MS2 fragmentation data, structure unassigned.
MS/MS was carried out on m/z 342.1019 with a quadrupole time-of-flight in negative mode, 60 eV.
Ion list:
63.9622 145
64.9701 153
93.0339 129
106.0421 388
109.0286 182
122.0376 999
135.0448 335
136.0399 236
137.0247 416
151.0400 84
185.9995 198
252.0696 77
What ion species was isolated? [M-H]-. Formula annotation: C15H21NO6S. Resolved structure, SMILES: COc1cc(S(=O)(=O)N2CCC(C(=O)O)CC2)c(OC)cc1C. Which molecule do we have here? 1-(2,5-dimethoxy-4-methylbenzenesulfonyl)piperidine-4-carboxylic acid.
